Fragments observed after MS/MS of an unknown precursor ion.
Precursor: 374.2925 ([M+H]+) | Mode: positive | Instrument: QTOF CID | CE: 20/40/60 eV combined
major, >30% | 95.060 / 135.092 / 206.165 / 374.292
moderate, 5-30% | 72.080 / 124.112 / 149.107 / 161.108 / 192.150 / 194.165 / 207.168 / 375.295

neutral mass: 373.2842
formula: C21H35N5O
rdbe: 7
groups: tertiary amine; urea; piperidine; pyrazole
smiles: CCN1CCCC(CN(C)C(=O)NCCC2=CCCC2)C1c1cnn(C)c1
